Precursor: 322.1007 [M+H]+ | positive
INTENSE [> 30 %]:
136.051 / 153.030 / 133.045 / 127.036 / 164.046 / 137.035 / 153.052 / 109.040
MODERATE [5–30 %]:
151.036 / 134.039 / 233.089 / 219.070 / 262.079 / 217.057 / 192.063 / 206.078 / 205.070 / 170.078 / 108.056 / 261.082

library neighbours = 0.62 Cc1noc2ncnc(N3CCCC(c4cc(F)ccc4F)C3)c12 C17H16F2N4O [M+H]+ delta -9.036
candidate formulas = C14H18ClF2NO3 (-2.8 ppm), C15H13F2N3O3 (+2.9 ppm), C19H16NO2P (+4.9 ppm), C7H18ClF2N7OS (-5.0 ppm); 62 CHNOPSFCl formulas within 10 ppm
formula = C15H13F2N3O3
rdbe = 10
smiles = N(C(=O)c1c(C(=O)O)cnn1C)C1CC1c1cccc(F)c1F
name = rac-5-{[(1R,2S)-2-(2,3-difluorophenyl)cyclopropyl]carbamoyl}-1-methyl-1H-pyrazole-4-carboxylic acid
instrument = Bruker timsTOF Pro 2
collision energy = 40 eV
ccs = 168.1
